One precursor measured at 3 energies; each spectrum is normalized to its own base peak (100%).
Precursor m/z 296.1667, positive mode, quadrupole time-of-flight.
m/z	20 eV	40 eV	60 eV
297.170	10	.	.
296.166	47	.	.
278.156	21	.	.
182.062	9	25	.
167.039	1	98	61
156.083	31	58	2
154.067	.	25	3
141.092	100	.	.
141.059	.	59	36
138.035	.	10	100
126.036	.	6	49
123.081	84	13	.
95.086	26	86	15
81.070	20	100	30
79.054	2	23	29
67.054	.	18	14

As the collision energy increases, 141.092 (C8H13O2+) gives way to 138.035 (C7H5FNO+) as the dominant ion.
Adduct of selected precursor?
[M+H]+
Major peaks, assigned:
278.156 C16H21FNO2+; 182.062 C9H9FNO2+; 167.039 C8H6FNO2+; 156.083 C8H11FNO+; 154.067 C8H9FNO+; 141.092 C8H13O2+; 141.059 C7H8FNO+; 138.035 C7H5FNO+
What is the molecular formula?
C16H22FNO3
Which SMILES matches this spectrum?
C(=O)(CCC1CCC(C)O1)N(C)c1ccc(F)cc1OC
Title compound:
N-(4-fluoro-2-methoxyphenyl)-N-methyl-3-(5-methyloxolan-2-yl)propanamide
